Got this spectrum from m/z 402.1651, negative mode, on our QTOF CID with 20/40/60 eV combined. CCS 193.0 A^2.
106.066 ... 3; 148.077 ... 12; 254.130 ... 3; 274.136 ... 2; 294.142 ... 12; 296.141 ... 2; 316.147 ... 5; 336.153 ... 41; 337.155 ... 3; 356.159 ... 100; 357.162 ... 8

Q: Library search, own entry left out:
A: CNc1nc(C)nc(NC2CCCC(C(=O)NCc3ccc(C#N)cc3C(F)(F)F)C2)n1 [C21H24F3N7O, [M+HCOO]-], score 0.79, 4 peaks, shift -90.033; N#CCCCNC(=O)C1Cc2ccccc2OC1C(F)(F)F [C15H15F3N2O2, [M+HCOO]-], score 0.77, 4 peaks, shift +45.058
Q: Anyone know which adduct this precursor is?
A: [M+HCOO]-
Q: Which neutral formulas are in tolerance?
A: C12H28FN5O2S2 (+0.1 ppm), C17H22F3N3O2 (+1.4 ppm), C13H24N7O3P (-2.6 ppm), C13H29Cl2N5O2 (-8.2 ppm), C13H27NO10 (+9.5 ppm); 54 CHNOPSFCl formulas within 10 ppm
Q: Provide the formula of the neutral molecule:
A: C17H22F3N3O2
Q: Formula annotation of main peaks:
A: 356.159 C17H21F3N3O2-; 294.142 C15H18F2N3O-; 254.130 C15H16N3O-; 148.077 C9H10NO-; 106.066 C7H8N-
Q: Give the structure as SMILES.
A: CC(=O)Nc1ccc(C)c(C(=O)NCC2CCN(CC(F)(F)F)C2)c1
